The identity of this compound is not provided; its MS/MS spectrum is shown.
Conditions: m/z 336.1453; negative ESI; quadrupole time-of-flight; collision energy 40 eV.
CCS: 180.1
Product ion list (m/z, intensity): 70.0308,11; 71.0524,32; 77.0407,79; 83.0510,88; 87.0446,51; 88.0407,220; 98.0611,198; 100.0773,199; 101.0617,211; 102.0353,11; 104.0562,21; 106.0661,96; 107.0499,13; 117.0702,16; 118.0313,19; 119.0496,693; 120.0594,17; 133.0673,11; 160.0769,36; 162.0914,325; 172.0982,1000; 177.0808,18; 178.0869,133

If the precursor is [M-H]-, then M = 336.1453 + 1.0073 = 337.1526 Da.
formula_candidates=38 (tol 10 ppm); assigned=C17H23NO6; error=+0.1 ppm; rdbe=7
Peak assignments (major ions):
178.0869 C10H12NO2-, loss of C7H10O4
172.0982 C8H14NO3-, loss of C9H8O3
162.0914 C10H12NO-, loss of C7H10O5
119.0496 C8H7O-, loss of C9H15NO5
106.0661 C7H8N-, loss of C10H14O6
101.0617 C5H9O2-, loss of C12H13NO4
100.0773 C5H10NO-, loss of C12H12O5
98.0611 C5H8NO-, loss of C12H14O5
88.0407 C3H6NO2-, loss of C14H16O4
Putative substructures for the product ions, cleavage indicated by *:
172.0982 *NC(=O)C(C)OCC1CCCO1
119.0496 *Cc1ccc(OC)c(*)c1
101.0617 *OCC1CCCO1
88.0407 *NC(=O)C(C)O*
Annotation: COc1ccc(CNC(=O)C(C)OCC2CCCO2)cc1C(=O)O, C17H23NO6
